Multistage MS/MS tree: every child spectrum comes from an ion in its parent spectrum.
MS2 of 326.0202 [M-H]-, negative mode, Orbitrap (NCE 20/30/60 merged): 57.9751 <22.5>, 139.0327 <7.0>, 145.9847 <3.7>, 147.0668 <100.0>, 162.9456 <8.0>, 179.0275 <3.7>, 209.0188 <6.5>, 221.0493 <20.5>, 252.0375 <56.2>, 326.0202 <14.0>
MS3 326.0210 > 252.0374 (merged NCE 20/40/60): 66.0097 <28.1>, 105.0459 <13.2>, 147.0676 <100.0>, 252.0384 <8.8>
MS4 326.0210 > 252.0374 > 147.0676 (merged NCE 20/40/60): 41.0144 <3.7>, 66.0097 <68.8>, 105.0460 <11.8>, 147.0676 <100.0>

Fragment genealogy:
C11H12N5OS3- -(C2H2OS)-> C9H10N5S2-
1. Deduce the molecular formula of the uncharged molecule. C11H13N5OS3
2. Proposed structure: CSc1nnc(NC(=O)CSc2nc(C)cc(C)n2)s1
